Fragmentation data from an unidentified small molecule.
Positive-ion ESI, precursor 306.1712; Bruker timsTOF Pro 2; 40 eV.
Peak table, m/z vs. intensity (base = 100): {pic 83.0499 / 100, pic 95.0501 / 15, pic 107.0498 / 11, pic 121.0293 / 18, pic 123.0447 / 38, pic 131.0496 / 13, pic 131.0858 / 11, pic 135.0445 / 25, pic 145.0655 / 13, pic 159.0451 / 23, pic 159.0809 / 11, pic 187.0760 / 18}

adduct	[M+H]+
neutral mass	305.1627
precursor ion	C17H24NO4+
fragments	187.0760 C12H11O2+, 159.0451 C10H7O2+, 145.0655 C10H9O+, 135.0445 C8H7O2+, 123.0447 C7H7O2+, 121.0293 C7H5O2+, 95.0501 C6H7O+, 83.0499 C5H7O+
formula	C17H23NO4
rdbe	7
groups	amide, benzene ring
name	2-[(oxolan-2-yl)methoxy]-N-[(oxolan-2-yl)methyl]benzamide
smiles	O=C(NCC1CCCO1)c1ccccc1OCC1CCCO1
